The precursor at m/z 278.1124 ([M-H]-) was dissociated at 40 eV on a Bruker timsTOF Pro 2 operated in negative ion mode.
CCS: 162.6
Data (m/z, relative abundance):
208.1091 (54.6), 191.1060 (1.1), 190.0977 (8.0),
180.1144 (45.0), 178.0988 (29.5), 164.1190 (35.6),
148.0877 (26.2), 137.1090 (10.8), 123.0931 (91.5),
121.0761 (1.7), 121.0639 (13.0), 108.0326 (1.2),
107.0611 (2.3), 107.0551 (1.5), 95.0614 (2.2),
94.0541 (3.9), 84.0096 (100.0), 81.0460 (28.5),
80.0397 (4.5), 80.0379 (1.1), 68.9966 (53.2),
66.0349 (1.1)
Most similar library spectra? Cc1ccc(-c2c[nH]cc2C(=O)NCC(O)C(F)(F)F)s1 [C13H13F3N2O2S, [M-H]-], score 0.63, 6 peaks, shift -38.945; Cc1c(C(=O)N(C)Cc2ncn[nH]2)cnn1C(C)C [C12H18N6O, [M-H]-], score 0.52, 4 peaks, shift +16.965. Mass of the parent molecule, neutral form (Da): 279.1195. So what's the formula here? C11H16F3N3O2. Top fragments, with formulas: 208.1091 C10H14N3O2-; 180.1144 C9H14N3O-; 178.0988 C9H12N3O-; 164.1190 C9H14N3-; 123.0931 C7H11N2-; 84.0096 C3H2NO2-; 81.0460 C4H5N2-; 68.9966 CF3-. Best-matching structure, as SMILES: CC(C)Cc1cc(C(=O)NCC(O)C(F)(F)F)[nH]n1. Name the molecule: 3-(2-methylpropyl)-N-(3,3,3-trifluoro-2-hydroxypropyl)-1H-pyrazole-5-carboxamide.
